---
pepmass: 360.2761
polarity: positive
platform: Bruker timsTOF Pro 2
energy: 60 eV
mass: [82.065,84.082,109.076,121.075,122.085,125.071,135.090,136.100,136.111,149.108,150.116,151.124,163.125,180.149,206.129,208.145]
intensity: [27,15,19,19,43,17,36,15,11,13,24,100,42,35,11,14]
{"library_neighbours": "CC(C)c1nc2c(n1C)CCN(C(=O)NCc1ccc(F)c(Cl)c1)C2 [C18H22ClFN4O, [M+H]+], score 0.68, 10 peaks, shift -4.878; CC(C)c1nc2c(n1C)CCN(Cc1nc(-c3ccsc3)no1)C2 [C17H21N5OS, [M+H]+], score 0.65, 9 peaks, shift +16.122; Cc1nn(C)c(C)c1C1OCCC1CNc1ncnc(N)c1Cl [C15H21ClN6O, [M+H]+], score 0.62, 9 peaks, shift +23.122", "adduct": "[M+H]+", "formula": "C20H33N5O", "fragments": "163.125 C10H15N2+; 151.124 C9H15N2+; 122.085 C7H10N2+", "smiles": "C=C(C)CN1CCC(NC(=O)N2CCc3c(nc(C(C)C)n3C)C2)CC1"}
